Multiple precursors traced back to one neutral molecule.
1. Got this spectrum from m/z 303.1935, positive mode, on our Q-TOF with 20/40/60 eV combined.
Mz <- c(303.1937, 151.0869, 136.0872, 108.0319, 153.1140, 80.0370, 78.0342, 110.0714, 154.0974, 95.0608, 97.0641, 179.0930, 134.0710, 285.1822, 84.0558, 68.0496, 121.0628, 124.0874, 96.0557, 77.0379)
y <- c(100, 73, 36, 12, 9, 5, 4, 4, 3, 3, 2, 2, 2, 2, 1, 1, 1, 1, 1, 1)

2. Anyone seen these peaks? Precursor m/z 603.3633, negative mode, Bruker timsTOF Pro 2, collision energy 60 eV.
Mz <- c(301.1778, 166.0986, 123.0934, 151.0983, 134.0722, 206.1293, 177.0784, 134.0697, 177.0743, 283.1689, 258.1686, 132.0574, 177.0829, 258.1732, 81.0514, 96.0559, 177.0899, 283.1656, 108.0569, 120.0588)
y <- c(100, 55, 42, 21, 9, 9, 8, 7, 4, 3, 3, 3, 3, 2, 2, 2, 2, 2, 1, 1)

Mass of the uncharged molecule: 302.1862 from 303.1935 as [M+H]+, 302.1853 from 603.3633 as [2M-H]-.
{"formula": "C15H22N6O", "fragments": "from the [M+H]+ precursor, 153.1140 C7H13N4+; 151.0869 C8H11N2O+; 136.0872 C7H10N3+; 80.0370 C4H4N2+; 78.0342 C5H4N+", "smiles": "Cc1nnc2n1CC(NC(=O)c1cc(CC(C)C)n[nH]1)CC2"}
